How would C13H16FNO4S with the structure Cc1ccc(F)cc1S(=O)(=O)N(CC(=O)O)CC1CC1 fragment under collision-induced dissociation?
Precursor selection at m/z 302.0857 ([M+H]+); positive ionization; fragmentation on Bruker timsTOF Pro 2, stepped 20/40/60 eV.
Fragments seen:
83.029[21];109.045[100] C7H6F+;173.006[25] C7H6FO2S+;202.033[57] C8H9FNO2S+;204.029[3];248.035[3];248.039[4] C9H11FNO4S+
